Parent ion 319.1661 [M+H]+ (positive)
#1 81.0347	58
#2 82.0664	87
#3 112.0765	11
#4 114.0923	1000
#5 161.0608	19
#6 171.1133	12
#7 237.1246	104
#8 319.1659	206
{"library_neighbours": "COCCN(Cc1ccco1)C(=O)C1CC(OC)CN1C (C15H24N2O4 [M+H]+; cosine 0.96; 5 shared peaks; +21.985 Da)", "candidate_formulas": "C17H22N2O4 (+2.7 ppm), C12H23ClN6O2 (+5.4 ppm), C17H22F4O (-5.8 ppm); 34 CHNOPSFCl formulas within 10 ppm", "formula": "C17H22N2O4", "smiles": "COC1CC(C(=O)N(Cc2ccco2)Cc2ccco2)N(C)C1", "instrument": "Bruker timsTOF Pro 2", "collision_energy": "20 eV", "ccs": "171.2"}
